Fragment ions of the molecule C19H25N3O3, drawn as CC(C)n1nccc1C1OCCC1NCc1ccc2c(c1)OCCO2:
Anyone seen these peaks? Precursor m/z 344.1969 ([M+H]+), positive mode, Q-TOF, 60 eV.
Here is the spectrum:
m/z 77.0392 intensiteit 23
m/z 91.0551 intensiteit 7
m/z 103.0547 intensiteit 6
m/z 105.0340 intensiteit 14
m/z 121.0655 intensiteit 17
m/z 123.0447 intensiteit 43
m/z 131.0503 intensiteit 7
m/z 149.0607 intensiteit 100
Ion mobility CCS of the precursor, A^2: 187.1
